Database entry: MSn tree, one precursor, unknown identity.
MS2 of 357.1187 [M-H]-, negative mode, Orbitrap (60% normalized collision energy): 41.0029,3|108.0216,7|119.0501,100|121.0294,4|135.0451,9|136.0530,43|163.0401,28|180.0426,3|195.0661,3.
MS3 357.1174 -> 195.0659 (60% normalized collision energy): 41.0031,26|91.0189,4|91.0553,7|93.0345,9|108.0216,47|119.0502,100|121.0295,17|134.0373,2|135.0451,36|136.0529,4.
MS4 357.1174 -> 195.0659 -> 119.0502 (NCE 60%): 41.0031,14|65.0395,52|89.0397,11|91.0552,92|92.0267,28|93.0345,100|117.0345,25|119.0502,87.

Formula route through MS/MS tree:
C16H21O9- -(C6H10O5)-> C10H11O4- -(C2H4O3)-> C8H7O-
Q: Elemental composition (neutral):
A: C16H22O9
Q: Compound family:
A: Organic oxygen compounds > Organooxygen compounds > Carbohydrates and carbohydrate conjugates
Q: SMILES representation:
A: O=C(O)CCc1cccc(OC2OC(CO)C(O)C(O)C2O)c1OC
